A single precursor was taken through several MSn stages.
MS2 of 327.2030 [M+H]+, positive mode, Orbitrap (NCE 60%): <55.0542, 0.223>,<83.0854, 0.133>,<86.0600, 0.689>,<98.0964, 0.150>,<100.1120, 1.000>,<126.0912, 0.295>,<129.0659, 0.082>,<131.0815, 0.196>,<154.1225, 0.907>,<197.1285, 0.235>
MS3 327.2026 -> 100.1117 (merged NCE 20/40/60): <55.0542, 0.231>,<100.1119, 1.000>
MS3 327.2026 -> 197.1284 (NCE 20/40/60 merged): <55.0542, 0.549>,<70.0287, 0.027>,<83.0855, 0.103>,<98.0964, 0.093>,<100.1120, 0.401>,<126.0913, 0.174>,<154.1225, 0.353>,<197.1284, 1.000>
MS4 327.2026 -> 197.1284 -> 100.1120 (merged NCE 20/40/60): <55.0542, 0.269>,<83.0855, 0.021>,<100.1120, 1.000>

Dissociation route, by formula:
C15H27N4O4+ -(C9H13N3O4)-> C6H14N+
C15H27N4O4+ -(C5H10N2O2)-> C10H17N2O2+ -(C4H3NO2)-> C6H14N+
{"formula": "C15H26N4O4", "smiles": "NC(=O)C1CN(C(=O)NCCC(=O)N2CCCCCC2)CCO1"}
